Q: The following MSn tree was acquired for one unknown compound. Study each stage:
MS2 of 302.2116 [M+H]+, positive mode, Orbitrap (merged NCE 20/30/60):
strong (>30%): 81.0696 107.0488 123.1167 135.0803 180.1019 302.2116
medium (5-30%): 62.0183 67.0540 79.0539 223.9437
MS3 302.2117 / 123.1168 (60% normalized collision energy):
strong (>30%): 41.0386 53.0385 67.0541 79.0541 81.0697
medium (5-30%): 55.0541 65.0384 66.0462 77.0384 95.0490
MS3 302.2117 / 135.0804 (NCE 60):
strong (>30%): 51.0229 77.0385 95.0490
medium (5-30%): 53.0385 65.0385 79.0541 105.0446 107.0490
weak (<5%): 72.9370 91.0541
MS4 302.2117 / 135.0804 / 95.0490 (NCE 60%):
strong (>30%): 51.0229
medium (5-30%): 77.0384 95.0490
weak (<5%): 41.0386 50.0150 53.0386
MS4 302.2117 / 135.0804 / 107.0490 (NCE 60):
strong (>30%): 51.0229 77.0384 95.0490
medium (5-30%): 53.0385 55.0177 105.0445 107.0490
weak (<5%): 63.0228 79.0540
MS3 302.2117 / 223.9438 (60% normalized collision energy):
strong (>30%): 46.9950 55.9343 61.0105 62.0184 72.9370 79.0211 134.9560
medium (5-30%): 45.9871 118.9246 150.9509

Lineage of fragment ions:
C19H28NO2+, minus C10H13NO2 gives C9H15+
C19H28NO2+, minus C10H17NO gives C9H11O+, minus C3H4 gives C6H7O+
C19H28NO2+, minus C10H17NO gives C9H11O+, minus C2H4 gives C7H7O+
1. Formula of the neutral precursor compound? C19H27NO2
2. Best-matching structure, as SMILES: C1C2CCC1C(C(C)NC(=O)C(CC)Oc1ccccc1)C2
